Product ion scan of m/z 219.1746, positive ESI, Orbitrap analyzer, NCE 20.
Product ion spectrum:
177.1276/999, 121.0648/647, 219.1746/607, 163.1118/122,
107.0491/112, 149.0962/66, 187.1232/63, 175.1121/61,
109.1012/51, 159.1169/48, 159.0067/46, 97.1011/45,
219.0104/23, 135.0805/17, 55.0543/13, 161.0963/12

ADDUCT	[M+H]+
FORMULA	C15H22O
SMILES	CC1CCCC2=CC(=O)C3C(C3(C)C)C21C
NAME	Aristolone
REPORTED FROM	Laurencia similis, Cyperus rotundus, Axinyssa isabela, Porella cordaeana and 5 more
